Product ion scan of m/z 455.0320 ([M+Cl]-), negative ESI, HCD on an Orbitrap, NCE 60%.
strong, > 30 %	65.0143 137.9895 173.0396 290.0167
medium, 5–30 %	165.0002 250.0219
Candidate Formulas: C19H15ClF2N4OS (+0.7 ppm), C11H19ClF5N2O5P (-3.4 ppm), C18H13FN2O9 (+5.0 ppm); 155 CHNOPSFCl formulas within 5 ppm
Formula: C19H15ClF2N4OS
Precursor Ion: C19H15Cl2F2N4OS-
Fragments: 290.0167 C13H9ClN3OS-
Smiles: c1c(F)ccc(F)c1NC(=O)CSc1cc(NCc2ccc(Cl)cc2)ncn1
